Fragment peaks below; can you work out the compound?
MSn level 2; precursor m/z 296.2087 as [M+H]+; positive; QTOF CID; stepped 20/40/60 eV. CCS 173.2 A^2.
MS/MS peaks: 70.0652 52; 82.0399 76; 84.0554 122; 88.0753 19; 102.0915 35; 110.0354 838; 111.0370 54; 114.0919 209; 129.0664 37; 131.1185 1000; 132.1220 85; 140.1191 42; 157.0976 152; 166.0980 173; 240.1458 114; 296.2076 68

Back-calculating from [M+H]+, 296.2087 - 1.0073 yields a neutral mass of 295.2014 Da.
Entry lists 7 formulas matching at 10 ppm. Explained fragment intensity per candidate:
C11H26FN5O3 -1.8 ppm, 44%
C14H25N5O2 +2.0 ppm, 95%
C12H30N3O3P -3.6 ppm, 48%
C9H26ClN9 +4.9 ppm, 81%
C11H29N5O2S -9.4 ppm, 44%
The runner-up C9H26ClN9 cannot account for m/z 157.0976, which C14H25N5O2 explains as C7H13N2O2+.
Fragment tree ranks C14H25N5O2 first (+2.0 ppm, RDBE 5).
Subformula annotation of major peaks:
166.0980 C8H12N3O+, loss of C6H14N2O
157.0976 C7H13N2O2+, loss of C7H13N3
131.1185 C6H15N2O+, loss of C8H11N3O
114.0919 C6H12NO+, loss of C8H14N4O
110.0354 C4H4N3O+, loss of C10H22N2O
We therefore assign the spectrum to CC(C)(C)n1nccc1NC(=O)NCC1CNCCCO1, a compound of formula C14H25N5O2.
